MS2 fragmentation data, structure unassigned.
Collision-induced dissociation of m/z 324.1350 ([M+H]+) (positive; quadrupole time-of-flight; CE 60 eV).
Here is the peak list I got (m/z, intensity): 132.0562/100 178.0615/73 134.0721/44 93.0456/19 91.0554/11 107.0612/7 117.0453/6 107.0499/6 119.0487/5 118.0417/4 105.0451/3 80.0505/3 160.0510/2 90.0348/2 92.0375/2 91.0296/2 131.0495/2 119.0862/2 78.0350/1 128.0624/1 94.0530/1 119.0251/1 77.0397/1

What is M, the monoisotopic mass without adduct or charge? 323.1270. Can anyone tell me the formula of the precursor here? C18H18N3O3+. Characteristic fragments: 91.0554 = benzyl/tropylium. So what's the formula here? C18H17N3O3. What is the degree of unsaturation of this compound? 12. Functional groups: ester, benzene ring, pyridine, imidazole. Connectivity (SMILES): Cn1cnc2cc(C(=O)OCC3CCOc4ccccc43)cnc21.
